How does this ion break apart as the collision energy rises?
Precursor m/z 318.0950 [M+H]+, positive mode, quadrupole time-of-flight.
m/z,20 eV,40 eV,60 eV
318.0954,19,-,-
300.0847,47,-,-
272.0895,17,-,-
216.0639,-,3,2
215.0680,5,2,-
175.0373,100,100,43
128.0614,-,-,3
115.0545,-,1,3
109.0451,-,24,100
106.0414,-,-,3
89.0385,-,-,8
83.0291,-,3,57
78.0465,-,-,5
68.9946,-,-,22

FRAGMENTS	300.0847 C14H13F3NO3+, 272.0895 C13H13F3NO2+, 175.0373 C8H6F3O+, 68.9946 CF3+
FORMULA	C14H14F3NO4
SMILES	CN(Cc1cccc(OC(F)(F)F)c1)C(=O)C1CC1C(=O)O
